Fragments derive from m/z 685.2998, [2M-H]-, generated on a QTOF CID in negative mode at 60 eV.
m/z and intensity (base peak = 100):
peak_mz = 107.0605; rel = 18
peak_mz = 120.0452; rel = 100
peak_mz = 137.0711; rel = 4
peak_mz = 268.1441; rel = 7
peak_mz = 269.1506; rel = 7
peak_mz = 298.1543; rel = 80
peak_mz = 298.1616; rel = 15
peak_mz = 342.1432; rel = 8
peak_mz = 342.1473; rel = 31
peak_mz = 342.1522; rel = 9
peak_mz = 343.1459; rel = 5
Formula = C18H21N3O4
Smiles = CCn1nccc1C1OCCC1CNC(=O)c1cccc(C(=O)O)c1
Name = 3-({[(2R,3S)-2-(1-ethyl-1H-pyrazol-5-yl)oxolan-3-yl]methyl}carbamoyl)benzoic acid
